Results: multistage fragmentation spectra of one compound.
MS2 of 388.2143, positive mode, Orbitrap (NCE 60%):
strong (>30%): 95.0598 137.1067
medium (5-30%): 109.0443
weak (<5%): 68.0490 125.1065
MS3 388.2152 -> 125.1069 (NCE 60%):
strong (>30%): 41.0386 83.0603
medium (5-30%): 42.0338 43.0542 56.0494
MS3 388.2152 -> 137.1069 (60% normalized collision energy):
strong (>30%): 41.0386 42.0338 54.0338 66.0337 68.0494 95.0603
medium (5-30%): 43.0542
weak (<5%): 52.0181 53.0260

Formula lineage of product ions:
C20H27FN5O2+ -(C13H14FN3O2)-> C7H13N2+
C20H27FN5O2+ -(C12H14FN3O2)-> C8H13N2+
ADDUCT	[M+H]+
FORMULA	C20H26FN5O2
NAME	2-{3-[(4-FLUOROPHENYL)METHYL]-2-OXOIMIDAZOLIDIN-1-YL}-N-[(3-METHYL-1-PROPYL-1H-PYRAZOL-4-YL)METHYL]ACETAMIDE
SMILES	CCCn1cc(CNC(=O)CN2CCN(Cc3ccc(F)cc3)C2=O)c(C)n1
